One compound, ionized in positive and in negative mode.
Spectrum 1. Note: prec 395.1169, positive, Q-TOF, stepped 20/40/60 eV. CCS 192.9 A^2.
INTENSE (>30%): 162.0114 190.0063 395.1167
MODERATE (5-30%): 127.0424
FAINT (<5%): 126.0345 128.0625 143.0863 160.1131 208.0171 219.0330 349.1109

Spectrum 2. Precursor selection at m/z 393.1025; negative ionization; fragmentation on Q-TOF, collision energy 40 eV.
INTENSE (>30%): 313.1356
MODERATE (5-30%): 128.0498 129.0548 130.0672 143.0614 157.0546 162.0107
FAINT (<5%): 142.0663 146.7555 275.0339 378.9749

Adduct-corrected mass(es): 394.1096 from 395.1169 as [M+H]+, 394.1098 from 393.1025 as [M-H]-.
Formula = C22H19ClN2O3
Fragments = from the [M-H]- precursor, 313.1356 C21H17N2O-; 162.0107 C9H5ClN-; 143.0614 C9H7N2-; 130.0672 C9H8N-; 128.0498 C9H6N-
Smiles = O=C(c1cc(Cl)cc2cccnc12)N1CCC(C(=O)O)(c2ccccc2)CC1
